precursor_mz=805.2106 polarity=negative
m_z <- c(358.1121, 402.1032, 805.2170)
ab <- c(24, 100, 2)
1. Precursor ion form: [2M-H]-
2. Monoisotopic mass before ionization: 403.1090
3. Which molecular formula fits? C20H21NO6S
4. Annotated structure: O=C(O)C1(c2ccccc2)CCN(S(=O)(=O)c2ccc3c(c2)OCCO3)CC1
5. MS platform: Bruker timsTOF Pro 2
6. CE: 20 eV
7. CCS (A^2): 262.6
